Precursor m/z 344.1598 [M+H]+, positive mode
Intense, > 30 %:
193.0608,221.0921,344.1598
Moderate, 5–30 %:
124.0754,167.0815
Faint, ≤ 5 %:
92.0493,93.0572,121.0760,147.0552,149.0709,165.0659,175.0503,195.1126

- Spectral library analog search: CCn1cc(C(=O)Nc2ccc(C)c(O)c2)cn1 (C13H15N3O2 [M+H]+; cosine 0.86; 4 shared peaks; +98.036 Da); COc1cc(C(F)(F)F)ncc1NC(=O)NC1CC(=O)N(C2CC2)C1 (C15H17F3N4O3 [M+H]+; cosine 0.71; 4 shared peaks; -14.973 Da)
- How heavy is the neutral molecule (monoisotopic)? 343.1532
- Assigned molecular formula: C18H21N3O4
- Rings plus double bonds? 10
- Which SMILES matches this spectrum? N(C(=O)Nc1cccc(OC)c1)c1cc(C(=O)OCC)c(C)nc1C
- Instrument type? Orbitrap ID-X
- Energy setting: merged NCE 20/30/60
